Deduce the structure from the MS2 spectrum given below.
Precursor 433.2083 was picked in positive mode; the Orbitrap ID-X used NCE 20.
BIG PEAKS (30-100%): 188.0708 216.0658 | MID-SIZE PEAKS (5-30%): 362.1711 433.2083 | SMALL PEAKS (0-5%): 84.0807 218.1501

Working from [M+H]+: M = 433.2083 - 1.0073 = 432.2010 Da.
Of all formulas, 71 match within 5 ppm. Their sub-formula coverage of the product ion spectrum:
C12H30FN8O6P +0.1 ppm, 100%
C21H28N4O6 +0.3 ppm, 100%
C13H30ClFN8O5 -0.3 ppm, 100%
C15H29FN10S2 +1.9 ppm, 100%
Tie-break: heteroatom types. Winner C21H28N4O6 (+0.3 ppm, RDBE 10); runner-up C15H29FN10S2 needs more element kinds.
Fragment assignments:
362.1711 C18H24N3O5+, loss of C3H5NO
216.0658 C12H10NO3+, loss of C9H19N3O3
188.0708 C11H10NO2+, loss of C10H19N3O4
Fragments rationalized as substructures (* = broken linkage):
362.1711 *NC(CCCCNC(=O)Cc1c(C)c2ccc(N)cc2oc1=O)C(=O)O
216.0658 *C(=O)Cc1c(C)c2ccc(N)cc2oc1=O
188.0708 *Cc1c(C)c2ccc(N)cc2oc1=O
The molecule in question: D-Ala-Lys-AMCA (C21H28N4O6), SMILES Cc1c(CC(=O)NCCCCC(NC(=O)C(C)N)C(=O)O)c(=O)oc2cc(N)ccc12.
